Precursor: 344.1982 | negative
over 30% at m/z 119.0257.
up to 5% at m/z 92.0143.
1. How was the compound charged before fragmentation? [M-H]-
2. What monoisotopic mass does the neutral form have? 345.2052
3. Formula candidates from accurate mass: C11H29ClFN7O2 (-0.2 ppm), C19H27N3O3 (+0.7 ppm), C12H27N9OS (-1.3 ppm), C15H31F3NO2P (+3.0 ppm), C19H30ClF2N (+5.8 ppm); 27 CHNOPSFCl formulas within 10 ppm
4. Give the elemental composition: C19H27N3O3
5. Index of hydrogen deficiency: 8
6. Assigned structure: CCC(C)(C)C(O)C(=O)NC1CCC(Oc2ccc(C#N)cn2)CC1
7. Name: N-{4-[(5-cyanopyridin-2-yl)oxy]cyclohexyl}-2-hydroxy-3,3-dimethylpentanamide
8. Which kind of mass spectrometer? Bruker timsTOF Pro 2
9. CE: 60 eV
10. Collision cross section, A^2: 204.6
